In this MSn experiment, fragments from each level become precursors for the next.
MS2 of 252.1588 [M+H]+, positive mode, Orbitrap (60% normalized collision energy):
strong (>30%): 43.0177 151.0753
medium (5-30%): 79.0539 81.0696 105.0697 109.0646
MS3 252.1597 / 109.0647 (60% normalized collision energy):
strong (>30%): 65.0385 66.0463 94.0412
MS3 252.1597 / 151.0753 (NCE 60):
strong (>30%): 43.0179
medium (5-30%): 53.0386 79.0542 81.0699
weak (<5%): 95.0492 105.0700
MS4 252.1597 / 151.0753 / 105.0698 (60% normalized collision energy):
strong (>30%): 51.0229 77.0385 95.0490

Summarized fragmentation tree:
C14H22NO3+, minus C7H13NO2 gives C7H9O+
C14H22NO3+, minus C5H11NO gives C9H11O2+, minus CH2O2 gives C8H9+
1. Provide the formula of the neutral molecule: C14H21NO3
2. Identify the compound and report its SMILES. CC(C)c1cc(C(=O)NCC2CCCO2)c(C)o1
